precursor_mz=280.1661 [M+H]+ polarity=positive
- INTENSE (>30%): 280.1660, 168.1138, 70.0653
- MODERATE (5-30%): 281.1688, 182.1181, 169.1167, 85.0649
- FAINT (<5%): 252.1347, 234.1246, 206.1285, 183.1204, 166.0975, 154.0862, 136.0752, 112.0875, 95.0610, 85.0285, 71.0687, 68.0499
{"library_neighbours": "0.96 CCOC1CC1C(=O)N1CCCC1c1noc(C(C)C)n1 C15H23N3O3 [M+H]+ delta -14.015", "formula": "C14H21N3O3", "diagnostic_ions": "70.0653 = pyrrolinium (proline/pyrrolidine immonium)", "smiles": "CCOC1CC1C(=O)N1CCCC1c1noc(CC)n1", "instrument": "Bruker timsTOF Pro 2", "collision_energy": "20/40/60 eV combined", "ccs": "164.7"}
